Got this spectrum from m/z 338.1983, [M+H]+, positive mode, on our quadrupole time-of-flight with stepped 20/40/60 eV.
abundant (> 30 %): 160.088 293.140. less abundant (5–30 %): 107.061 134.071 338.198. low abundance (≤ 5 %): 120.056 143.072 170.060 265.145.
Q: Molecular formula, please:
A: C19H23N5O
Q: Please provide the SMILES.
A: c1cc(NCc2cn3c(C)cc(C)nc3n2)cc(C)c1C(=O)N(C)C
